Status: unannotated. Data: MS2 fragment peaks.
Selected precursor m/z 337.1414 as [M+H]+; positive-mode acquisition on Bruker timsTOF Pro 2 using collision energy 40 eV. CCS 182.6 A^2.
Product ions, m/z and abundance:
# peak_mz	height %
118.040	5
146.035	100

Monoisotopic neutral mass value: 336.1335
Parent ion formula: C17H17N6O2+
Main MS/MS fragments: 146.035 C7H4N3O+; 118.040 C6H4N3+
Which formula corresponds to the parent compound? C17H16N6O2
What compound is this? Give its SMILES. COCCn1ncc2ccc(NC(=O)c3cnn4cccnc34)cc21
